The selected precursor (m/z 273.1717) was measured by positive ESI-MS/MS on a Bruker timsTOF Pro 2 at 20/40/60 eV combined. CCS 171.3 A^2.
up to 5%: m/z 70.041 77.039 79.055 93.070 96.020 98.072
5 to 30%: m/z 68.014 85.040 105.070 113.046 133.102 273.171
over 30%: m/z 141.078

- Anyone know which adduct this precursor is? [M+H]+
- Neutral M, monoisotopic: 272.1637
- Formula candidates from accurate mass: C7H22ClFN8 (+1.6 ppm), C12H21FN4O2 (-1.6 ppm), C15H20N4O (+2.6 ppm), C10H20F4N4 (+7.4 ppm); 11 CHNOPSFCl formulas within 10 ppm
- Formula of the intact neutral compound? C15H20N4O
- Annotated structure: c1c(C)cccc1C(C)(C)NC(=O)c1cnnn1CC
